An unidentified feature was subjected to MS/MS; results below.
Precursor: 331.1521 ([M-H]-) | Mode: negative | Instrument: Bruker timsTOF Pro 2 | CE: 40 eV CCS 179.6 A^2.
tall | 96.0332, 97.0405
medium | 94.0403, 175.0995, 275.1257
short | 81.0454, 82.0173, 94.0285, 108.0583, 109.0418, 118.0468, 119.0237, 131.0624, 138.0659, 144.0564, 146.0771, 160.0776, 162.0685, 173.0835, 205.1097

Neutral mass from [M-H]-: 331.1521 + 1.0073 = 332.1594 Da.
48 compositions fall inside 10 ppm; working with C15H20N6O3 (-0.9 ppm; RDBE 9).
Explained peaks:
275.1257 C12H15N6O2-, loss of C3H4O
175.0995 C9H11N4-, loss of C6H8N2O3
97.0405 C4H5N2O-, loss of C11H14N4O2
94.0403 C4H4N3-, loss of C11H15N3O3
94.0285 C5H4NO-, loss of C10H15N5O2
Which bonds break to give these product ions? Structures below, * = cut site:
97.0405 *Nc1cc(C)on1
94.0403 *Nc1cccnn1
Match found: C15H20N6O3 / Cc1cc(NC(=O)CN2CCOC(CNc3cccnn3)C2)no1
